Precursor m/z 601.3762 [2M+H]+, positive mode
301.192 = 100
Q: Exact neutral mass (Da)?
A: 300.1838
Q: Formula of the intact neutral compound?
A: C18H24N2O2
Q: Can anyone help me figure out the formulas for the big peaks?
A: 301.192 C18H25N2O2+
Q: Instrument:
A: Bruker timsTOF Pro 2
Q: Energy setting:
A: 20 eV
Q: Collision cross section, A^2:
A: 258.3
